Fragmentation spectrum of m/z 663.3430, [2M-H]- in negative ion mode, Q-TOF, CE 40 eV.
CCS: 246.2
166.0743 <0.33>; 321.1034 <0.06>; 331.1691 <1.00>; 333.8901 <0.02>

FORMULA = C16H21FN6O
RDBE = 9
